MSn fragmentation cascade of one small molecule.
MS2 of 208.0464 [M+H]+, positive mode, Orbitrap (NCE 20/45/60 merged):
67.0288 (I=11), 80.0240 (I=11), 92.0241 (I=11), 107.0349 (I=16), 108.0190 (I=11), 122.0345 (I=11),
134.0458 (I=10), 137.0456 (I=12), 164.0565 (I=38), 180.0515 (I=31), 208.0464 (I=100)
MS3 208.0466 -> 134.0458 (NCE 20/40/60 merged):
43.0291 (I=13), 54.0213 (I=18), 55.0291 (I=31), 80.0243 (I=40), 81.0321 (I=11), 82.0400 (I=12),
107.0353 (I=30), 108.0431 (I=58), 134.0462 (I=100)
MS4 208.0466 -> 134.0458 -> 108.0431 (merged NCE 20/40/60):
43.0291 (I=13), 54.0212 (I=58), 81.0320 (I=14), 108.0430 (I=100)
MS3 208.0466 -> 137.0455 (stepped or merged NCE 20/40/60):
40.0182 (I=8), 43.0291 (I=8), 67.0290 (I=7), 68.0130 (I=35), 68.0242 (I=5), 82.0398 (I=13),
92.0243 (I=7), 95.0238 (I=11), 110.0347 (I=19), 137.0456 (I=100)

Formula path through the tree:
C7H6N5O3+ -(C2H2O3)-> C5H4N5+ -(CN)-> C4H4N4+
formula	C7H5N5O3
class	Organoheterocyclic compounds > Pteridines and derivatives
np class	Alkaloids / Pseudoalkaloids / pteridine alkaloids
smiles	Nc1nc(=O)c2nc(C(=O)O)cnc2[nH]1
name	pterin-6-carboxylic acid
